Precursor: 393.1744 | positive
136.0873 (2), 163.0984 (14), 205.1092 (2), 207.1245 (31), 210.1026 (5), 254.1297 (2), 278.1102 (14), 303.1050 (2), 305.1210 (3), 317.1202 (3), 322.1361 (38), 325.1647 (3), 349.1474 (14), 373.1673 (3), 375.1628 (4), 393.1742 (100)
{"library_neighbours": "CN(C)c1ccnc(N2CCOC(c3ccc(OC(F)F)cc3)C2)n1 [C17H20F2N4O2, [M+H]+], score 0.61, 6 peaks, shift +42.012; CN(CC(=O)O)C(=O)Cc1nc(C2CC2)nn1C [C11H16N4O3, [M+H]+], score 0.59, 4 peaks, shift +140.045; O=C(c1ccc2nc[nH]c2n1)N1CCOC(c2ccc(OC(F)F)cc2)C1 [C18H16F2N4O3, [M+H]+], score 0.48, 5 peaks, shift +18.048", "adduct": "[M+H]+", "formula": "C19H22F2N4O3", "precursor_ion": "C19H23F2N4O3+", "fragments": "375.1628 C19H21F2N4O2+; 373.1673 C19H22FN4O3+; 349.1474 C17H19F2N4O2+; 305.1210 C15H15F2N4O+; 278.1102 C14H14F2N3O+; 210.1026 C13H12N3+; 207.1245 C10H15N4O+", "name": "2-[4-(difluoromethoxy)phenyl]-4-[2-(morpholin-4-yl)pyrimidin-4-yl]morpholine", "smiles": "FC(F)Oc1ccc(C2CN(c3ccnc(N4CCOCC4)n3)CCO2)cc1", "instrument": "Bruker timsTOF Pro 2", "collision_energy": "40 eV", "ccs": "192.7"}
